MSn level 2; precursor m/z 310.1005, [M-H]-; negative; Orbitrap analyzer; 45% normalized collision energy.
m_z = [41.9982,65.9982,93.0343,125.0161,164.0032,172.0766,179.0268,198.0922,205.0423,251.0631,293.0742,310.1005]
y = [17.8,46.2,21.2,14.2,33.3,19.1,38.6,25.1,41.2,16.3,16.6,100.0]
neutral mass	311.1077
formula	C19H18ClNO
smiles	O=C1C=C(NCc2ccccc2)CC(c2ccc(Cl)cc2)C1
